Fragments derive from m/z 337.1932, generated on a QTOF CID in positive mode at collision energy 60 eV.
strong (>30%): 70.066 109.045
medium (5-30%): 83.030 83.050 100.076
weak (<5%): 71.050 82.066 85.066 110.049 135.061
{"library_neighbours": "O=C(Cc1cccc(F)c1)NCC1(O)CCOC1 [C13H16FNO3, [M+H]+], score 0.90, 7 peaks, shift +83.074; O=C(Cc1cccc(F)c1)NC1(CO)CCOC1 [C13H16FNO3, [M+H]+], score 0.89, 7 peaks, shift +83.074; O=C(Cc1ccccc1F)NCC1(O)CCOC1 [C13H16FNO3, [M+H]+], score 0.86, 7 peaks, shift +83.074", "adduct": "[M+H]+", "formula": "C18H25FN2O3", "name": "rac-3-{[1-(4-fluorophenyl)cyclobutyl]methyl}-1-[(3R,4R)-4-methoxyoxan-3-yl]urea", "smiles": "COC1CCOCC1NC(=O)NCC1(c2ccc(F)cc2)CCC1"}
